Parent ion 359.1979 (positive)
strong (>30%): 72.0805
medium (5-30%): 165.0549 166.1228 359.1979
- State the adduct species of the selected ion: [M+H]+
- Proposed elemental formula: C20H26N2O4
- Best-matching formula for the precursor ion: C20H27N2O4+
- Fragmentation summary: 166.1228 C10H16NO+; 165.0549 C9H9O3+; 72.0805 C4H10N+
- Number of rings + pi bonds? 9
- Can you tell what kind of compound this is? Benzoic acids and derivatives
- Which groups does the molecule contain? amide, methoxy, tertiary amine, benzene ring
- Structure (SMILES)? COc1ccc(C(=O)NCc2ccc(OCCN(C)C)cc2)cc1OC
- What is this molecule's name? Itopride
- Instrument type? Orbitrap ID-X
- CE: NCE 20
